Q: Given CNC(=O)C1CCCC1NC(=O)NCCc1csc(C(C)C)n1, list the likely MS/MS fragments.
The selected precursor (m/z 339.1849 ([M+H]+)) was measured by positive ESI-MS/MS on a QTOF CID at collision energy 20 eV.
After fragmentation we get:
112.0760:4[C6H10NO+] 143.1182:96[C7H15N2O+] 169.0978:31[C8H13N2O2+] 171.0958:54[C8H15N2S+] 197.0748:100[C9H13N2OS+] 308.1433:38[C15H22N3O2S+] 339.1861:27[C16H27N4O2S+]
